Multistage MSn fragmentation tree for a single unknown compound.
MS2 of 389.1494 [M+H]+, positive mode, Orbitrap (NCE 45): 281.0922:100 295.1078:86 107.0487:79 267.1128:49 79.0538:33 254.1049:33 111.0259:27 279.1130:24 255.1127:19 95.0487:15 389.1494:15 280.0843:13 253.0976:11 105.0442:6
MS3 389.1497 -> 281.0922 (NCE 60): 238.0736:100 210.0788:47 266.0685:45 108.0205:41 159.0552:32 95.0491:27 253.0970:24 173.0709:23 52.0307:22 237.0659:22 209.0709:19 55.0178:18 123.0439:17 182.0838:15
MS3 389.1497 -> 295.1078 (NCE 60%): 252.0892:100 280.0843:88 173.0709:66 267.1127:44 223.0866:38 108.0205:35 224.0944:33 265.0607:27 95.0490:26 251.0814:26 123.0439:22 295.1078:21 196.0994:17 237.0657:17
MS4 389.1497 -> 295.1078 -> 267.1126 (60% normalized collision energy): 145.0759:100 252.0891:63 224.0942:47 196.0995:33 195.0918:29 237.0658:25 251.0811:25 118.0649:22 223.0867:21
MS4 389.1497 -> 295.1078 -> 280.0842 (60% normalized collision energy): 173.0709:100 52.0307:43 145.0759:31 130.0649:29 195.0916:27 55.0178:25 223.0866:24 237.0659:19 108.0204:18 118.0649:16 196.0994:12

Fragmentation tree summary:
C23H21N2O4+ -(C7H8O)-> C16H13N2O3+
C23H21N2O4+ -(C6H6O)-> C17H15N2O3+ -(CO)-> C16H15N2O2+
C23H21N2O4+ -(C6H6O)-> C17H15N2O3+ -(CH3)-> C16H12N2O3+
Candidate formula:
C23H20N2O4
What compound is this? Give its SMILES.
COc1ccc2oc(-c3cccc(NC(=O)COc4ccccc4)c3C)nc2c1
